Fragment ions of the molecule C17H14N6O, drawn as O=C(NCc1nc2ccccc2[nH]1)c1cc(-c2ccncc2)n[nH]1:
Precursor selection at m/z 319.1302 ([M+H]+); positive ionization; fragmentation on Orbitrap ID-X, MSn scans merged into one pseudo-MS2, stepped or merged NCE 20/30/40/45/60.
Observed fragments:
(131.060 1.00), (319.131 0.77), (104.049 0.16), (190.061 0.14), (77.038 0.12), (95.049 0.11), (51.023 0.09), (148.087 0.08), (89.038 0.06), (116.049 0.06), (105.045 0.04), (172.051 0.04), (189.077 0.03), (63.023 0.02)
